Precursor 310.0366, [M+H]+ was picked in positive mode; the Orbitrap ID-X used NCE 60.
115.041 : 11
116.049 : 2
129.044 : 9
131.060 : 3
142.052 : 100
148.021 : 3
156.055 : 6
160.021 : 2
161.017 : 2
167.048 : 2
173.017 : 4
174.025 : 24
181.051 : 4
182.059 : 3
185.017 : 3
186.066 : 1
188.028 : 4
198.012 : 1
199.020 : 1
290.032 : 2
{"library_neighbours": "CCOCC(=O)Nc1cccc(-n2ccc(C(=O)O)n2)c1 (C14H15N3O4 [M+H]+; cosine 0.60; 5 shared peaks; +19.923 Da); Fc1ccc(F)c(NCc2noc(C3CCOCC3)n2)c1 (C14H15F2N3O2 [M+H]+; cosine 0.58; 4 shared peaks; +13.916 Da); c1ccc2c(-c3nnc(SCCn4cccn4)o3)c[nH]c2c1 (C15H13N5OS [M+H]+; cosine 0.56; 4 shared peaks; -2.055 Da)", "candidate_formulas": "C11H8ClF4N3O (+0.4 ppm), C12H6F3N5S (-0.9 ppm), C7H9F5N3O3P (-2.7 ppm), C8H15Cl2F2N3OS (+4.0 ppm); 40 CHNOPSFCl formulas within 5 ppm", "formula": "C12H6F3N5S", "groups": "benzene ring; indole; trifluoromethyl", "smiles": "n1nc(C(F)(F)F)n2nc(-c3c[nH]c4ccccc34)sc12"}
